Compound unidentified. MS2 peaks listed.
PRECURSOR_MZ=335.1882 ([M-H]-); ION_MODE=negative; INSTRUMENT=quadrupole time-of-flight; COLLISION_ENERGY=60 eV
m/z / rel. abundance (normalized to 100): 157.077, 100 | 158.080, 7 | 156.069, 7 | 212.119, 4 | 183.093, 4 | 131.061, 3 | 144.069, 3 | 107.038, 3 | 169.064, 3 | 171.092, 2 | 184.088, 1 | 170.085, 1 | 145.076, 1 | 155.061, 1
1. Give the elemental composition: C20H24N4O
2. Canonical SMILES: COc1ncccc1CN1CCCC(c2nc3cc(C)ccc3[nH]2)C1
